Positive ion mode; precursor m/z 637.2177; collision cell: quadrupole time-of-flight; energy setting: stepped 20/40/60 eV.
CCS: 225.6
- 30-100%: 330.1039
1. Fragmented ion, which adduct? [2M+Na]+
2. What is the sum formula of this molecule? C12H16F3N3O3
